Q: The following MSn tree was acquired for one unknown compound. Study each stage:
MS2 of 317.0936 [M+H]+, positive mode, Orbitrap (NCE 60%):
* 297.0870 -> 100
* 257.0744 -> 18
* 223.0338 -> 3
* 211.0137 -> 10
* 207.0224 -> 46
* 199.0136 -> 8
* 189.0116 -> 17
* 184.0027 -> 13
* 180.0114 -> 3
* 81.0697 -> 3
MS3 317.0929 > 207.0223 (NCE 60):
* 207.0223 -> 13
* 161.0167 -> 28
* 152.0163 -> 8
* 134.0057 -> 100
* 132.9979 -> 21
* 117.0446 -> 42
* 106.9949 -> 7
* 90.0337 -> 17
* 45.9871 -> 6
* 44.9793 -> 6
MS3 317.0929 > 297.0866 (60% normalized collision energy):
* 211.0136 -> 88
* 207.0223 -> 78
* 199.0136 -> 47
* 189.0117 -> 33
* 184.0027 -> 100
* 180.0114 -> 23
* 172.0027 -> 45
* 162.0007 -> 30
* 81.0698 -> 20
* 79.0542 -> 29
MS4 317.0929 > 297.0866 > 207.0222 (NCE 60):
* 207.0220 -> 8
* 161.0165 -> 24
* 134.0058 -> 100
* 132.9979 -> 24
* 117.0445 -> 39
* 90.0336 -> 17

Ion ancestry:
C14H16F3N2OS+ -(FH)-> C14H15F2N2OS+
Top-ranked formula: C14H15F3N2OS
Putative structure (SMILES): OCC1CCN(c2nc3c(C(F)(F)F)cccc3s2)CC1
